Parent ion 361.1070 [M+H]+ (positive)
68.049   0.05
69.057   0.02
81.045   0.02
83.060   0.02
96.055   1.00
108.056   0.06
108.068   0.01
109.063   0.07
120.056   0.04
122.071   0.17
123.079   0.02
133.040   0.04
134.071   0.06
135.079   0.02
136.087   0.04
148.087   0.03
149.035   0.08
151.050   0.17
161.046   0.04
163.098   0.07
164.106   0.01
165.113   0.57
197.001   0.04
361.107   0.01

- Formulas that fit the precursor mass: C15H16N6O3S (-2.0 ppm), C15H21F5S2 (-2.1 ppm), C13H10F2N10O (-2.7 ppm); 60 CHNOPSFCl formulas within 5 ppm
- what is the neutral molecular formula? C15H16N6O3S
- Which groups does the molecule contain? sulfonamide, benzene ring, piperazine, imidazole
- Candidate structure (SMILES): O=c1[nH]c2ccc(S(=O)(=O)N3CCN(c4cccnn4)CC3)cc2[nH]1
- Which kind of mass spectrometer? Orbitrap ID-X
- Energy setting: 45% (normalized)
